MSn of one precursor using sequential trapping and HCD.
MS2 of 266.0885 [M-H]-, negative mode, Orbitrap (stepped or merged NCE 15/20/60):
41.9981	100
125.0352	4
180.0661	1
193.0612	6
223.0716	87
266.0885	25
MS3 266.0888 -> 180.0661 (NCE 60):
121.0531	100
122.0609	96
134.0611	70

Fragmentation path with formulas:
C10H12N5O4- -(CH2N4O)-> C9H10NO3-
Q: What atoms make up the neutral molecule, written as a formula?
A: C10H13N5O4
Q: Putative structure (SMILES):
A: N(=[N+]=[N-])C1CC(n2cc(C)c(=O)[nH]c2=O)OC1CO
Q: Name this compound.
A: zidovudine [azt]
